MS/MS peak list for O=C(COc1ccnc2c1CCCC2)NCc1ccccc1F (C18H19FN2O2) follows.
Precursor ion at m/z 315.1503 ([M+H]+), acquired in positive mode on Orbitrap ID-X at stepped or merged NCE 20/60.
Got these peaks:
strong (>30%): 109.0447 [C7H6F+] 150.0913 [C9H12NO+] 315.1503 [C18H20FN2O2+]
medium (5-30%): 162.0914 [C10H12NO+] 190.0863 [C11H12NO2+]
weak (<5%): 54.0338 [C3H4N+] 125.0396 148.0756 [C9H10NO+]
